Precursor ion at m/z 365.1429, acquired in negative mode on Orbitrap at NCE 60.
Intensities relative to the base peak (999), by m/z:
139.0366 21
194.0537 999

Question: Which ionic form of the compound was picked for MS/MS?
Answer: [M+HCOO]-
Question: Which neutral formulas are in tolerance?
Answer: C18H24O3S (+0.3 ppm), C16H18F2N4O (-0.5 ppm), C11H24N6OS2 (-1.9 ppm), C15H22F2O5 (+3.6 ppm); 19 CHNOPSFCl formulas within 5 ppm
Question: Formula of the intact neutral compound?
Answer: C16H18F2N4O
Question: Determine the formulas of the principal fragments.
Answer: 194.0537 C9H6F2N3-
Question: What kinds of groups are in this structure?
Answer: amide, secondary amine, benzene ring, pyrrolidine, pyrazole, aryl fluoride
Question: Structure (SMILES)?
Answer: O=C(CCC1CCNC1)Nc1cc(-c2cc(F)cc(F)c2)[nH]n1
